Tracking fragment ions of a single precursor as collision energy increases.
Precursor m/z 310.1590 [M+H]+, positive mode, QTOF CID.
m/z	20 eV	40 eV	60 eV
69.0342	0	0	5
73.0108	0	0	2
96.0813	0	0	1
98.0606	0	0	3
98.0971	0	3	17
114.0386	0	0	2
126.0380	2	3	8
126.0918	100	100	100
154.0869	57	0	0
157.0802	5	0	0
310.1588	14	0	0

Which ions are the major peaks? 154.0869 C8H12NO2+; 126.0918 C7H12NO+; 98.0971 C6H12N+
Predicted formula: C15H23N3O2S
Connectivity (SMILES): CCC(C(=O)N(C)CCc1ncc(C)s1)N1CCCC1=O
Name: N-methyl-N-[2-(5-methyl-1,3-thiazol-2-yl)ethyl]-2-(2-oxopyrrolidin-1-yl)butanamide
